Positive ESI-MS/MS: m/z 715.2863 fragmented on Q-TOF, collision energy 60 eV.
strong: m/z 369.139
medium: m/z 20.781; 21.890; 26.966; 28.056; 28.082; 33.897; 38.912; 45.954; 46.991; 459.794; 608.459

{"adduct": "[2M+Na]+", "formula": "C19H20F2N2O2", "smiles": "O=C(c1ccc(NCc2cc(F)ccc2F)cc1)N1CCC(O)CC1"}
